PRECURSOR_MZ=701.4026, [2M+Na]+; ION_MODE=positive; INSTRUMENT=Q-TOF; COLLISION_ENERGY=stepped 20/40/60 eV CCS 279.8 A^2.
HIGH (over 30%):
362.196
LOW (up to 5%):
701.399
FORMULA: C19H25N5O
PRECURSOR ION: C38H50N10NaO2+
